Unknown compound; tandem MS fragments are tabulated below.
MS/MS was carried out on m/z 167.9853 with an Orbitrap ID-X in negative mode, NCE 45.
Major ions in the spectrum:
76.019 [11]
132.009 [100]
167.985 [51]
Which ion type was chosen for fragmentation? [M-H]-
Computed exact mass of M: 168.9931
Parent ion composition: C7H3ClNO2-
What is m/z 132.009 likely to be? C7H2NO2-
Neutral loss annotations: ClH (hydrogen chloride) to 132.009
What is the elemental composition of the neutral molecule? C7H4ClNO2
What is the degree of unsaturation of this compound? 6
Compound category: Benzoxazoles / Benzoxazolones
functional_groups: benzene ring; aryl chloride
Name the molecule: chlorzoxazone
Suggested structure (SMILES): O=c1[nH]c2cc(Cl)ccc2o1
